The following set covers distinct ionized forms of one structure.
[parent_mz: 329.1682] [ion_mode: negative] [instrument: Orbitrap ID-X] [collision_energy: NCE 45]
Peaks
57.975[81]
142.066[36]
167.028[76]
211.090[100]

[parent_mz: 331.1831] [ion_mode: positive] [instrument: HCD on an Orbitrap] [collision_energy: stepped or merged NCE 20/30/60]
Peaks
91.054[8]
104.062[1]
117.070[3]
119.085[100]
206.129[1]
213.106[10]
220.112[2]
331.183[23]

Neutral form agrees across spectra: 330.1755 from 329.1682 as [M-H]-; 330.1758 from 331.1831 as [M+H]+.
{"formula": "C19H26N2OS", "fragments": "from the [M+H]+ precursor, 213.106 C10H17N2OS+, 119.085 C9H11+, 91.054 C7H7+", "smiles": "CCCCCc1c(C)[nH]c(SCc2cc(C)ccc2C)nc1=O"}
